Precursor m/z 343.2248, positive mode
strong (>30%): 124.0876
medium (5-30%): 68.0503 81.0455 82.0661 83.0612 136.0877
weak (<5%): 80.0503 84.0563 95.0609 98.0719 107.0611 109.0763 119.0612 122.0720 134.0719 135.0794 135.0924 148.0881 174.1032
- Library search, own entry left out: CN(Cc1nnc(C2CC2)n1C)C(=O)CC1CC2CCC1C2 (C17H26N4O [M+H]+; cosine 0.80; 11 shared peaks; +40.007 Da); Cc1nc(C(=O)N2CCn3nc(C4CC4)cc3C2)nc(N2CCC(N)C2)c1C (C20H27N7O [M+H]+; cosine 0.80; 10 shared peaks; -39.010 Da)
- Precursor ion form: [M+H]+
- What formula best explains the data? C18H26N6O
- Identify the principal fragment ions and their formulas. 136.0877 C7H10N3+, 124.0876 C6H10N3+, 119.0612 C7H7N2+, 107.0611 C6H7N2+, 83.0612 C4H7N2+, 82.0661 C5H8N+, 81.0455 C4H5N2+, 68.0503 C4H6N+
- Top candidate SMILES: Cn1c(CNC2CCOC2c2ccnn2CC2CC2)nnc1C1CC1
- Which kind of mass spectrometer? Bruker timsTOF Pro 2
- CE: 60 eV
- Collision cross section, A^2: 179.3
